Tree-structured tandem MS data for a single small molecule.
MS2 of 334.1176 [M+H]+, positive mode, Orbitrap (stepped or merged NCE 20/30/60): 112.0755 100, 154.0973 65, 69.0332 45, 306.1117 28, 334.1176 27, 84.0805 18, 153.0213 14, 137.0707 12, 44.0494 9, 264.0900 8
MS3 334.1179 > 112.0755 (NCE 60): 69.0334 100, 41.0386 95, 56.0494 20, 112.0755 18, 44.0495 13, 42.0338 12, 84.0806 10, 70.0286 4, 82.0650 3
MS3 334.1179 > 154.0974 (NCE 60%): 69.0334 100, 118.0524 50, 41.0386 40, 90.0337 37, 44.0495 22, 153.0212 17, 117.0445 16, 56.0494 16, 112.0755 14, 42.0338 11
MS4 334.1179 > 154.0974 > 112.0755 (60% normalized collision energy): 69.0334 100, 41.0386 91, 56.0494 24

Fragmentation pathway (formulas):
C14H17ClN7O+ -(C8H7ClN6)-> C6H10NO+
Formula	C14H16ClN7O
Smiles	O=C(CCCn1cnnn1)NCCn1cnc2cc(Cl)ccc21
